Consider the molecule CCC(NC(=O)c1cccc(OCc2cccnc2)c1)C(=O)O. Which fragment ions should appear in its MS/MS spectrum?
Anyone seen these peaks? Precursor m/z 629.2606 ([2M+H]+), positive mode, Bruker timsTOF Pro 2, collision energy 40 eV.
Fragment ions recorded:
strong (>30%): 315.135 212.071
medium (5-30%): 269.129 230.082
weak (<5%): 297.123 92.050
CCS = 241.8
